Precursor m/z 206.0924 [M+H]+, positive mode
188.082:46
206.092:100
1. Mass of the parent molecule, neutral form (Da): 205.0851
2. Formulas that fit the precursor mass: C10H11N3O2 (0.0 ppm), C5H12ClN7 (+4.2 ppm)
3. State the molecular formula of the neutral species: C10H11N3O2
4. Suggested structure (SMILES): Cc1cc(C)n2nc(C)c(C(=O)O)c2n1
5. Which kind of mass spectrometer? Orbitrap ID-X
6. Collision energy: 20% (normalized)
